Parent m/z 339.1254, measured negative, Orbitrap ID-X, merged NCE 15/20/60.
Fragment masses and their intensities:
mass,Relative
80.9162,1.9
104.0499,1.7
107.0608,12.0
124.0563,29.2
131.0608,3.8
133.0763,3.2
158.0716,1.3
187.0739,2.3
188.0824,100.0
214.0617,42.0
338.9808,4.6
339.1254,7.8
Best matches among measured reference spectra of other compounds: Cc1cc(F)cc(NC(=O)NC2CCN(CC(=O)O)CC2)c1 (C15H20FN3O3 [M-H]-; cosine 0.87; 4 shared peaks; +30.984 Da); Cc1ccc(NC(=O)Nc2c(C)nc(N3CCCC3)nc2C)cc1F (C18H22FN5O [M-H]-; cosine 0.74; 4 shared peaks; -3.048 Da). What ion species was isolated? [M-H]-. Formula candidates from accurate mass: C18H25FOS2 (-1.2 ppm), C18H17FN4O2 (-2.6 ppm), C16H16F4N4 (+4.6 ppm); 31 CHNOPSFCl formulas within 5 ppm. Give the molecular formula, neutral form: C18H17FN4O2. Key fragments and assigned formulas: 214.0617 C11H8N3O2-; 188.0824 C10H10N3O-; 124.0563 C7H7FN-. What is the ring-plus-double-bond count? 12. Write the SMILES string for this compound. Cc1ccn2c(=O)c(NC(=O)Nc3ccc(C)c(F)c3)c(C)nc2c1.
